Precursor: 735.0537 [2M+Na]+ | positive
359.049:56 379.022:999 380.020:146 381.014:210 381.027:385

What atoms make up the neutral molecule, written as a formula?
C15H14Cl2N2O4
Write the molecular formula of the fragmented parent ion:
C30H28Cl4N4NaO8+
Instrument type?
Bruker timsTOF Pro 2
Energy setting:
40 eV
Collision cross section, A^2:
240.6
